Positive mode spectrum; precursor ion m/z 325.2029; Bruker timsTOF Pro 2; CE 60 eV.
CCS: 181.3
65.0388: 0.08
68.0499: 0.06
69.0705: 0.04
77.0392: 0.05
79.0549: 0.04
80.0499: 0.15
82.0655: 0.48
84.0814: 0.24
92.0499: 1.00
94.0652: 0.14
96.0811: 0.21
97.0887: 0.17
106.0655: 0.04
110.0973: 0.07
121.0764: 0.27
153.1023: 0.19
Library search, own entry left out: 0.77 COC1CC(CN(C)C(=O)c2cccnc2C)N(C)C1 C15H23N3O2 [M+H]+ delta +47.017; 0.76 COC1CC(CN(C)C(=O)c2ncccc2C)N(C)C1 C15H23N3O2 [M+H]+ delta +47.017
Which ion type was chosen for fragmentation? [M+H]+
Elemental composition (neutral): C19H24N4O
Precursor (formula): C19H25N4O+
What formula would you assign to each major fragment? 121.0764 C7H9N2+, 92.0499 C6H6N+, 82.0655 C5H8N+
Molecular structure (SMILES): O=C(Nc1ccccc1)NC1CCN(Cc2ccccn2)CC1C
